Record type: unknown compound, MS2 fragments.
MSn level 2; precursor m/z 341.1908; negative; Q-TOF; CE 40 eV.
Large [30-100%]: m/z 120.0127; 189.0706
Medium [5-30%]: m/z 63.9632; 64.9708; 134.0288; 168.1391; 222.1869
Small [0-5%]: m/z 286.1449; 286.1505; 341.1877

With [M-H]- as the ion type, we get M = 341.1908 + 1.0073 = 342.1981.
Even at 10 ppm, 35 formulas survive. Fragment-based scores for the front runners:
C17H30N2O3S +1.1 ppm, 99%
C11H31N6O2PS +4.1 ppm, 99%
C10H27FN8O2S +5.6 ppm, 99%
Parsimony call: C17H30N2O3S (+1.1 ppm, RDBE 4) beats C11H31N6O2PS, which covers the fragments equally but needs more heteroatom kinds.
Proposed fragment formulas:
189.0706 C7H13N2O2S-, loss of C10H16O
134.0288 C4H8NO2S-, loss of C13H21NO
120.0127 C3H6NO2S-, loss of C14H23NO
64.9708 HO2S-, loss of C17H28N2O
63.9632 O2S-, loss of C17H29N2O
We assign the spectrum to N-cyclopropyl-1-[2-(3,3-dimethylcyclohexyl)acetyl]pyrrolidine-3-sulfonamide, formula C17H30N2O3S, SMILES CC1(C)CCCC(CC(=O)N2CCC(S(=O)(=O)NC3CC3)C2)C1.
